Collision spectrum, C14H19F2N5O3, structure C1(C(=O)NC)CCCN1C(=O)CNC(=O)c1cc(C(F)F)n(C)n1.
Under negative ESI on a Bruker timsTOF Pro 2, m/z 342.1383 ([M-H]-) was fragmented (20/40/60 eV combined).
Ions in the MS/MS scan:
intense [>30%]: m/z 153.0672, 214.0427, 342.1381
moderate [5-30%]: m/z 110.0619, 111.0364, 127.0875, 174.0482, 188.0642, 199.0193, 245.0863, 285.1157
Ion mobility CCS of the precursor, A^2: 180.8
